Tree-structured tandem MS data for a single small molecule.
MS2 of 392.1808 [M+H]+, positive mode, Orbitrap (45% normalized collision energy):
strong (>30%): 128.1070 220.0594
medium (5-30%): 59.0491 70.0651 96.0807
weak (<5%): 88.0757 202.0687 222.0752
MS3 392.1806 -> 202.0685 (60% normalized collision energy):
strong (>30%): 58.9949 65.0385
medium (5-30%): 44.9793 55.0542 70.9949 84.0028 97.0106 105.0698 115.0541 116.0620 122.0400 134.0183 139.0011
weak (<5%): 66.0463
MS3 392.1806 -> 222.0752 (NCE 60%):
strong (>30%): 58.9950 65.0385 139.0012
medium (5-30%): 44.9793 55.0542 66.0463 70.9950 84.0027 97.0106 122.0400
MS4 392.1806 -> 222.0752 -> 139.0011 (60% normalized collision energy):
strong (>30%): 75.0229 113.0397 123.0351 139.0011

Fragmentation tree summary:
C20H27FN3O2S+ -(C8H15FN2O2)-> C12H12NS+
C20H27FN3O2S+ -(C8H14N2O2)-> C12H13FNS+
{"formula": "C20H26FN3O2S", "smiles": "COCCN1CCC(NC(=O)C(C)(C)c2csc(-c3ccccc3F)n2)C1"}
